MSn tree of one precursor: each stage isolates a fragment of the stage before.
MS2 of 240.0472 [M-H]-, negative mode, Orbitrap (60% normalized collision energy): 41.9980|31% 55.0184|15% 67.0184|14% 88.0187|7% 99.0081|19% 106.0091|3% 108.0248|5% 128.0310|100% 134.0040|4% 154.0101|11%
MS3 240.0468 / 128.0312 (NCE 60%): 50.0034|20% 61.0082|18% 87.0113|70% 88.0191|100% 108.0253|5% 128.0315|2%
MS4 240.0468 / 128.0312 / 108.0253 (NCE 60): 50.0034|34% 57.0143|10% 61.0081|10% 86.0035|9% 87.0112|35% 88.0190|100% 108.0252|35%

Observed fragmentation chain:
C11H8F2NO3-, minus C5H4O3 gives C6H4F2N-, minus FH gives C6H3FN-
{"formula": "C11H9F2NO3", "smiles": "O=C(O)C1CC(=O)N(c2ccc(F)c(F)c2)C1"}
